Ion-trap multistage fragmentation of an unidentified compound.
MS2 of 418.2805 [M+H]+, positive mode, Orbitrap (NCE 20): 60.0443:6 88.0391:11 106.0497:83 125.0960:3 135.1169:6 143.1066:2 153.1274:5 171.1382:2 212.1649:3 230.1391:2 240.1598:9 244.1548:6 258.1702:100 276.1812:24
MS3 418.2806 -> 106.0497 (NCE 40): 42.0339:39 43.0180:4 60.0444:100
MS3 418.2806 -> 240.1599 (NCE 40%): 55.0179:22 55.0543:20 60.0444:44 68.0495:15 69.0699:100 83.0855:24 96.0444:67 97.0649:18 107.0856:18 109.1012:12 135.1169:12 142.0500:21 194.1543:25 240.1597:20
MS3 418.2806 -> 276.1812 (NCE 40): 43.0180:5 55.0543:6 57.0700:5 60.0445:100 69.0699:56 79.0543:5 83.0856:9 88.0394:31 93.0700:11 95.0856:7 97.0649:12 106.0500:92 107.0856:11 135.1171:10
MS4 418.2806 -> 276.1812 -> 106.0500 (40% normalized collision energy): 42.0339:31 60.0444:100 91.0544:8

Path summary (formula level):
C21H40NO7+ -(C18H32O4)-> C3H8NO3+
C21H40NO7+ -(C8H18O4)-> C13H22NO3+
C21H40NO7+ -(C8H14O2)-> C13H26NO5+ -(C10H18O2)-> C3H8NO3+
{"formula": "C21H39NO7", "class": "Amino acids, peptides, and analogues", "smiles": "CC(C)CCCCC(CC(=O)NC(CO)C(=O)O)OC(=O)CC(O)CCC(C)C"}
